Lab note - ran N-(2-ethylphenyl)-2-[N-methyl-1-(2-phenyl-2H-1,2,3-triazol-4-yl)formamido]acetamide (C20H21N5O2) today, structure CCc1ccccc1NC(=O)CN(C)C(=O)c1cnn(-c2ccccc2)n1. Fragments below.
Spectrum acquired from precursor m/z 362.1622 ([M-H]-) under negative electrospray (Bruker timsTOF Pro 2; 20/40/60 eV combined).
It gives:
(362.1627;0.415) <C20H20N5O2->
(221.1529;0.069)
(217.0995;0.062) <C12H13N2O2->
(215.0946;0.313) <C11H11N4O->
(200.0726;0.089) <C12H10NO2->
(143.0747;0.065) <C10H9N->
(117.0457;0.148)
(92.0502;1.000) <C6H6N->
CCS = 197.1
